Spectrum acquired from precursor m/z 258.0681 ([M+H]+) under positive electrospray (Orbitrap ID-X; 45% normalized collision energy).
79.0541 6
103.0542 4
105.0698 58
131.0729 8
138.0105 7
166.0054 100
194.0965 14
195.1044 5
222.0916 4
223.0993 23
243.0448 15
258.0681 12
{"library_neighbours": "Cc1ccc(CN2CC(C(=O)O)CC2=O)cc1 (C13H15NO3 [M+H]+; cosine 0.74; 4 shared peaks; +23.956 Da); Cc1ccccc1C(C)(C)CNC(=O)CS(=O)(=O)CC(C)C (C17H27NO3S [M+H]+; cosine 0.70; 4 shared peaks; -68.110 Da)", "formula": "C15H12ClNO", "fragments": "243.0448 C14H10ClNO+; 223.0993 C15H13NO+; 195.1044 C14H13N+; 194.0965 C14H12N+; 166.0054 C8H5ClNO+; 138.0105 C7H5ClN+; 131.0729 C9H9N+; 79.0541 C6H7+", "smiles": "Cc1ccc(C2=Nc3ccc(Cl)cc3OC2)cc1"}
